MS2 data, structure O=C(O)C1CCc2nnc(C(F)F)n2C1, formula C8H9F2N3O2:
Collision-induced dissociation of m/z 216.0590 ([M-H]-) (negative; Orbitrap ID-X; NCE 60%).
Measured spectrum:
42.9985, 1.00
111.0236, 0.05 = C4H2FN3-
131.0299, 0.06 = C4H3F2N3-
152.0628, 0.94 = C7H7FN3-
172.0692, 0.03 = C7H8F2N3-
